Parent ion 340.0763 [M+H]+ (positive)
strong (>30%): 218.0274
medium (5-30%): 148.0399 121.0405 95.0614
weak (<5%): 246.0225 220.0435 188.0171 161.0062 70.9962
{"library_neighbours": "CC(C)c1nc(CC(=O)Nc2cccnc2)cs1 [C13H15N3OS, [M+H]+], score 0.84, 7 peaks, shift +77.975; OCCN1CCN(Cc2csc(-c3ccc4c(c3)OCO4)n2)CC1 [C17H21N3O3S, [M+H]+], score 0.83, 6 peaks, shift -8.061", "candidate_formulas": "C17H13N3O3S (+3.7 ppm), C10H14FN3O9 (-7.0 ppm), C11H18NO9P (-8.5 ppm); 90 CHNOPSFCl formulas within 10 ppm", "formula": "C17H13N3O3S", "fragments": "246.0225 C12H8NO3S+; 220.0435 C11H10NO2S+; 218.0274 C11H8NO2S+; 188.0171 C10H6NOS+; 121.0405 C6H5N2O+; 95.0614 C5H7N2+", "smiles": "O=C(Cc1csc(-c2ccc3c(c2)OCO3)n1)Nc1cccnc1", "instrument": "Bruker timsTOF Pro 2", "collision_energy": "40 eV", "ccs": "183.2"}
